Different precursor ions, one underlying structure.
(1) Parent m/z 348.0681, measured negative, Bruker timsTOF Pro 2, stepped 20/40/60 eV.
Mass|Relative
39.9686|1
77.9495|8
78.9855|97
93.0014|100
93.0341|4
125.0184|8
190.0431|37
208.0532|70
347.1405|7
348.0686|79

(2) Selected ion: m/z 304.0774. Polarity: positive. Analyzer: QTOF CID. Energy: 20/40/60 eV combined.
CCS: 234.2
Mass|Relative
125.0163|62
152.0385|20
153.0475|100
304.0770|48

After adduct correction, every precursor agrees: 303.0699 from 348.0681 as [M+HCOO]-; 303.0701 from 304.0774 as [M+H]+.
1. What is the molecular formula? C13H18ClNO3S
2. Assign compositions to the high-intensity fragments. from the [M+HCOO]- precursor, 208.0532 C11H11ClNO-; 190.0431 C11H9ClN-; 93.0014 C2H5O2S-; 78.9855 CH3O2S-
3. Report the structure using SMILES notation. CC(Cc1ccc(Cl)cc1)NC1CS(=O)(=O)CC1O
